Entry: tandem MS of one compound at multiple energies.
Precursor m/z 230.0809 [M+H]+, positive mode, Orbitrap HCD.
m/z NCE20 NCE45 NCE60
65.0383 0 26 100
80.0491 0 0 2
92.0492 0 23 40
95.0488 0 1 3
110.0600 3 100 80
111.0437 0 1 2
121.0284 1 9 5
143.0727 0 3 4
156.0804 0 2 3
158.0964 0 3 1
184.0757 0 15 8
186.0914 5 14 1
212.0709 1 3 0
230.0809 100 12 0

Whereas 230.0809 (C13H12NO3+) is the most intense fragment under gentle conditions, 65.0383 (C5H5+) prevails under harsh ones.
Label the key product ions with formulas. 186.0914 C12H12NO+; 184.0757 C12H10NO+; 110.0600 C6H8NO+; 92.0492 C6H6N+; 65.0383 C5H5+. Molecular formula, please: C13H11NO3. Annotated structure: Cc1cccnc1Oc1ccc(C(=O)O)cc1.
